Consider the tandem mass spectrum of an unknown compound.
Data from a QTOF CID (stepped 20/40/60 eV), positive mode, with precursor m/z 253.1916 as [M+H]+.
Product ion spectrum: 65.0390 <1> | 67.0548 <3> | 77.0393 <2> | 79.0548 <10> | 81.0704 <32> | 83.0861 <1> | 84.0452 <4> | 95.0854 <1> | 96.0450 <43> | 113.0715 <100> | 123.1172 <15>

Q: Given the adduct [M+H]+, what is the neutral mass? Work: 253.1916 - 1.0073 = 252.1843 Da.
Note: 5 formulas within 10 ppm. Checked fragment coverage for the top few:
C7H24N8S -0.6 ppm, 21%
C14H24N2O2 +2.2 ppm, 100%
C11H25FN2O3 -2.4 ppm, 21%
Annotation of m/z 123.1172 as C9H15+ requires C14H24N2O2; C7H24N8S cannot supply it.
The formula C14H24N2O2 best accounts for the observed fragments, at +2.2 ppm and RDBE 4.
Consistent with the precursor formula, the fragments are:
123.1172 C9H15+, loss of C5H10N2O2
113.0715 C5H9N2O+, loss of C9H16O
96.0450 C5H6NO+, loss of C9H19NO
84.0452 C4H6NO+, loss of C10H19NO
81.0704 C6H9+, loss of C8H16N2O2
79.0548 C6H7+, loss of C8H18N2O2
Result: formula C14H24N2O2, SMILES Cc1cc(CNC(C)(CO)C2CCCCC2)on1
